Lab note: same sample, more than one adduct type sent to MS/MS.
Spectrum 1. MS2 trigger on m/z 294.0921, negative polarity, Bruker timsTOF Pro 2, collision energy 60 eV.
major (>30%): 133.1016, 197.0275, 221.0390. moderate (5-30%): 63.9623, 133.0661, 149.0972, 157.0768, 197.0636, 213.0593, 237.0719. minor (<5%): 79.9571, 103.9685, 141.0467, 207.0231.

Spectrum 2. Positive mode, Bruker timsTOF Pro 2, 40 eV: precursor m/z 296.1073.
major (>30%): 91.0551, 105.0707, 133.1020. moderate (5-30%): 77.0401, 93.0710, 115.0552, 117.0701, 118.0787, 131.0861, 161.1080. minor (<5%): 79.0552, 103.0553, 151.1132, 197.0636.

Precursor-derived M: 295.0994 from 294.0921 as [M-H]-, 295.1000 from 296.1073 as [M+H]+.
{"formula": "C13H17N3O3S", "fragments": "from the [M-H]- precursor, 197.0636 C10H13O2S-, 133.1016 C10H13-, 79.9571 O3S-, 63.9623 O2S-", "smiles": "CC(C)(C)c1ccc(S(=O)(=O)Nc2nonc2C)cc1"}
